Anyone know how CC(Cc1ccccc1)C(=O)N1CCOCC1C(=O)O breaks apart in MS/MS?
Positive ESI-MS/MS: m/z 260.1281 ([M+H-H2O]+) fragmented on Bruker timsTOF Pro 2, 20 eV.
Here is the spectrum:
86.062 100
91.055 62
91.064 12
147.082 9
119.085 8
260.128 8
Ion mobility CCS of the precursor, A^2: 152.7
